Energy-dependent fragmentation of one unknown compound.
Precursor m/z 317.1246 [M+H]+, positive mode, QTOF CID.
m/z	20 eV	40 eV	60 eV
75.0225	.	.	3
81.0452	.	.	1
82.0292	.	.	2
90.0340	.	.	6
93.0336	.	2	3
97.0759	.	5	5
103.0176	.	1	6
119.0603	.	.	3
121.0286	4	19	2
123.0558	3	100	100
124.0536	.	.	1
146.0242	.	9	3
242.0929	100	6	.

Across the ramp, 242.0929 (C13H12N3O2+) is the base peak at the low end and 123.0558 (C6H7N2O+) at the high end.
1. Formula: C15H16N4O4
2. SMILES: Cc1cc(C(=O)Nc2ccc(C(=O)NCC(=O)O)cc2)n(C)n1
